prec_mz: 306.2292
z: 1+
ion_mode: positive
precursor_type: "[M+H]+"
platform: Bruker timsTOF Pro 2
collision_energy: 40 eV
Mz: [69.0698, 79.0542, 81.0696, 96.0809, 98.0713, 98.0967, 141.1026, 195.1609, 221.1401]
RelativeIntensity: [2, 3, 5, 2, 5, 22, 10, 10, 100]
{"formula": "C16H27N5O", "fragments": "221.1401 C11H17N4O+, 195.1609 C10H19N4+, 141.1026 C7H13N2O+, 98.0967 C6H12N+, 98.0713 C4H8N3+, 81.0696 C6H9+", "groups": "urea, piperidine, prenyl", "smiles": "n1(CC2CCCN(C(=O)NCC=C(C)C)C2)nc(C)nc1C", "name": "3-[(3,5-dimethyl-1H-1,2,4-triazol-1-yl)methyl]-N-(3-methylbut-2-en-1-yl)piperidine-1-carboxamide"}
